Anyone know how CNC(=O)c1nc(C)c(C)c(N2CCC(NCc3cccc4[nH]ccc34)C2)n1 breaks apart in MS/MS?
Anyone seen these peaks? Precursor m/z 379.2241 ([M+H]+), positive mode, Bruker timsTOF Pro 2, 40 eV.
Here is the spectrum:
Strong (>30%)	130.0661, 250.1670
Medium (5-30%)	163.0988, 191.1302, 205.1095, 232.1566, 233.1419
Weak (<5%)	174.1039, 222.1356
CCS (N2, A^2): 194.2
